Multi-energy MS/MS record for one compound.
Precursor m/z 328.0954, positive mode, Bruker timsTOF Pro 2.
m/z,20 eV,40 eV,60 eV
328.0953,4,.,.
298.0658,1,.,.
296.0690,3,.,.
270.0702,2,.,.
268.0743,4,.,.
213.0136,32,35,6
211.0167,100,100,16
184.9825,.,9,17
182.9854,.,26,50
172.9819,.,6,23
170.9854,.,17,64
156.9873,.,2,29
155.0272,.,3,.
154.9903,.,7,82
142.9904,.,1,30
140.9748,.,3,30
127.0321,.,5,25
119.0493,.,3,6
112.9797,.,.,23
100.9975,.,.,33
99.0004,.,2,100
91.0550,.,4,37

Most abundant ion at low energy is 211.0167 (C10H8ClO3+); at high energy it is 99.0004 (C5H4Cl+).
Which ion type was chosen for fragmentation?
[M+H]+
Fragment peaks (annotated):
211.0167 C10H8ClO3+; 182.9854 C8H4ClO3+; 170.9854 C7H4ClO3+; 154.9903 C7H4ClO2+; 142.9904 C6H4ClO2+; 140.9748 C6H2ClO2+; 127.0321 C7H8Cl+; 112.9797 C5H2ClO+
Anyone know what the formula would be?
C15H18ClNO5
Which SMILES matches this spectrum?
COC(=O)C(C)(C)NC(=O)c1cc(Cl)c2c(c1)OCCCO2
